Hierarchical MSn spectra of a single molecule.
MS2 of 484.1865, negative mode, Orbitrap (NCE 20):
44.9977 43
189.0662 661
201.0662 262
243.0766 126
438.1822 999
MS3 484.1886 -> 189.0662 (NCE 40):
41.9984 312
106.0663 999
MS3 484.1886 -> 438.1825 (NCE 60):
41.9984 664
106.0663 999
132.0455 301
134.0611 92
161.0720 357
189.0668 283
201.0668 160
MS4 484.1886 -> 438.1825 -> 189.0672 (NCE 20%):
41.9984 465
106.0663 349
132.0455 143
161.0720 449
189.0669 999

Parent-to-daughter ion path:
C28H26N3O5- -(C18H17NO3)-> C10H9N2O2-
C28H26N3O5- -(CH2O2)-> C27H24N3O3- -(C17H15NO)-> C10H9N2O2-
- Precursor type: [M+HCOO]-
- From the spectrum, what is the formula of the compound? C27H25N3O3
- Structure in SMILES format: Cc1cccc(N2C(=O)NC(CCC(=O)N3Cc4ccccc4-c4ccccc4C3)C2=O)c1
